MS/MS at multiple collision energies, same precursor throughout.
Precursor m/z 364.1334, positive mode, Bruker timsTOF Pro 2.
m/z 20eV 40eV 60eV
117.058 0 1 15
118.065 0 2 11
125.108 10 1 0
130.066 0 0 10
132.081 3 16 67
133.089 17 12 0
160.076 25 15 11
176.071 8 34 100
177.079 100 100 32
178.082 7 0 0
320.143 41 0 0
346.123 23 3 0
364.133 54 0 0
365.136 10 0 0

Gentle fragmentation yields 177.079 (C10H11NO2+) as the main ion, while stronger fragmentation makes 176.071 (C10H10NO2+) the main ion.
What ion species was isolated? [M+H]+. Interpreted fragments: 346.123 C17H20N3O3S+, 320.143 C16H22N3O2S+, 177.079 C10H11NO2+, 176.071 C10H10NO2+, 160.076 C10H10NO+, 133.089 C9H11N+, 132.081 C9H10N+, 130.066 C9H8N+. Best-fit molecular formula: C17H21N3O4S. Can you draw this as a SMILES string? CC(C)Cn1cnc(S(=O)(=O)N2CCCc3cc(C(=O)O)ccc32)c1.
